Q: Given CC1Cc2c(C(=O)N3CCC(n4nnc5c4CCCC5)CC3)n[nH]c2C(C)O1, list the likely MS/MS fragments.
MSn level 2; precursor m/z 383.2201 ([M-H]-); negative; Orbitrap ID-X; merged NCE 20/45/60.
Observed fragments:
MAJOR (> 30 %): [122.072 [C6H8N3-] 383.221 [C20H27N6O2-]]
MODERATE (5–30 %): [216.114 [C12H14N3O-] 339.194 [C18H23N6O-]]
MINOR (≤ 5 %): [41.998 [CNO-] 107.061 [C6H7N2-] 260.140 [C14H18N3O2-]]
